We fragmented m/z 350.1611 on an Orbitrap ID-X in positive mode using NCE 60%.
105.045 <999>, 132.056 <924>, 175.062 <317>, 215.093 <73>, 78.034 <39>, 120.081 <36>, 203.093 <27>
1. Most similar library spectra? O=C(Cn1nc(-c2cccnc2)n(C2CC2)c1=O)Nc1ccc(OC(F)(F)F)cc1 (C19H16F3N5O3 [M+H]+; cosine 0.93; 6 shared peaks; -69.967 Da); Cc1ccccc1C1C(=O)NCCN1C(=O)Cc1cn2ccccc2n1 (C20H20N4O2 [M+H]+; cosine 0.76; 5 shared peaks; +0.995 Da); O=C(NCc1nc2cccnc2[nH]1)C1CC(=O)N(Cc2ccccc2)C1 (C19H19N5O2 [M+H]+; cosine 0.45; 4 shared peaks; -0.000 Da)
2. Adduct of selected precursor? [M+H]+
3. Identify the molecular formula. C19H19N5O2
4. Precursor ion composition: C19H20N5O2+
5. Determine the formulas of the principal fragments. 215.093 C11H11N4O+, 175.062 C8H7N4O+, 78.034 C5H4N+
6. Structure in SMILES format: Cc1ccccc1NC(=O)Cn1nc(-c2cccnc2)n(C2CC2)c1=O
